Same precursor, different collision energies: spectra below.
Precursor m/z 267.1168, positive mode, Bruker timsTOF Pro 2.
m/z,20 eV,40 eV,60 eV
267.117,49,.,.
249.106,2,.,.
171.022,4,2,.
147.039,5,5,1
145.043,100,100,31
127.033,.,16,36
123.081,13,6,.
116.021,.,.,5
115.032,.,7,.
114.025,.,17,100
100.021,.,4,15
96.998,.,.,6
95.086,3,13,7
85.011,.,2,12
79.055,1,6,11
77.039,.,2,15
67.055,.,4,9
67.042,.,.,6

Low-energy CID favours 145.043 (C5H9N2OS+), whereas high-energy CID favours 114.025 (C4H6N2S+).
Adduct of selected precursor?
[M+H]+
Assign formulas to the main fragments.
145.043 C5H9N2OS+; 127.033 C5H7N2S+; 123.081 C8H11O+; 114.025 C4H6N2S+; 100.021 C4H6NS+; 95.086 C7H11+; 79.055 C6H7+; 77.039 C6H5+
MolecularFormula:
C13H18N2O2S
Putative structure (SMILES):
O=C(Nc1ncc(CCO)s1)C1CC12CCCC2
